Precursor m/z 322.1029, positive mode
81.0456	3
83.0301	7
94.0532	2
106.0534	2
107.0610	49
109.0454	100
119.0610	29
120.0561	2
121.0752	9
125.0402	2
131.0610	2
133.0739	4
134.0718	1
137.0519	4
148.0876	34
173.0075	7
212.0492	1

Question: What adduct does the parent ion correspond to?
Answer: [M+H]+
Question: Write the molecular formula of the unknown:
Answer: C15H16FN3O2S
Question: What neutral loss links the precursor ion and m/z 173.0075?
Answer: C8H11N3
Question: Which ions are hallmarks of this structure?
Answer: 109.0454 = fluorobenzyl
Question: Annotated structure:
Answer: Cc1cc(F)ccc1S(=O)(=O)N1CCC(c2cnccn2)C1
Question: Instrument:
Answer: Bruker timsTOF Pro 2
Question: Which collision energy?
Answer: 40 eV
Question: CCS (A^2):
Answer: 167.9
